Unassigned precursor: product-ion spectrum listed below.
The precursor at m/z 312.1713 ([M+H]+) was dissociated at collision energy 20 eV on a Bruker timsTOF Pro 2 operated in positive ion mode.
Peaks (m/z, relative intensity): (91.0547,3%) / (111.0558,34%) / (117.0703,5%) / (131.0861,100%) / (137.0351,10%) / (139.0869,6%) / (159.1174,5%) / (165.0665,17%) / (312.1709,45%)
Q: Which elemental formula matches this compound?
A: C18H21N3O2
Q: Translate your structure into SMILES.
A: CCOc1ncccc1NC(=O)NC(c1ccccc1)C1CC1
